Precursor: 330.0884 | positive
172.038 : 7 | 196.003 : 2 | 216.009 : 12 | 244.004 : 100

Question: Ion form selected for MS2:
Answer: [M+H]+
Question: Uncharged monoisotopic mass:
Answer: 329.0810
Question: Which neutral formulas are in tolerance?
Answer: C14H14F3N3OS (+0.5 ppm), C19H11N3O3 (+3.3 ppm), C11H15N5O5S (+5.3 ppm), C9H17FN3O7P (+7.0 ppm); 75 CHNOPSFCl formulas within 10 ppm
Question: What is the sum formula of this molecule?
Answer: C14H14F3N3OS
Question: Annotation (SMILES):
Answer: Cc1c(C(=O)N2CCC(N)C2)sc2nc(C(F)(F)F)ccc12
Question: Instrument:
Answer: Bruker timsTOF Pro 2
Question: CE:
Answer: 40 eV
Question: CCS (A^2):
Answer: 174.7
